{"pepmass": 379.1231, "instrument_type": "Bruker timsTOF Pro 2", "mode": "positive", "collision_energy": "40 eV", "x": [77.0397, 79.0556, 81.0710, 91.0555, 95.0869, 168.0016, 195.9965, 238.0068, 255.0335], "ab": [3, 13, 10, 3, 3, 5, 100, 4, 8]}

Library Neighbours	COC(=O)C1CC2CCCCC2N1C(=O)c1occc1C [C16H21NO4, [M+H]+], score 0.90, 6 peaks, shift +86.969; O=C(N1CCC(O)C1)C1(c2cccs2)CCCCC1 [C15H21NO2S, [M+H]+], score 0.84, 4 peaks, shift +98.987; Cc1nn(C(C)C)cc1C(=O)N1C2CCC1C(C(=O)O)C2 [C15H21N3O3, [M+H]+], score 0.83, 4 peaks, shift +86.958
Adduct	[M+H]+
Neutral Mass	378.1146
Candidate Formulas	C19H20ClFN2O3 (+3.1 ppm), C12H22F4N4OS2 (-3.4 ppm), C17H24F2O3S2 (+6.2 ppm), C14H29Cl2O5P (+7.6 ppm), C25H18N2S (-8.6 ppm); 141 CHNOPSFCl formulas within 10 ppm
Formula	C19H20ClFN2O3
Groups	amide; benzene ring; aryl fluoride; aryl chloride
Smiles	c1(-c2noc(C)c2C(=O)NC2CCOC3(CCC3)C2)c(F)cccc1Cl
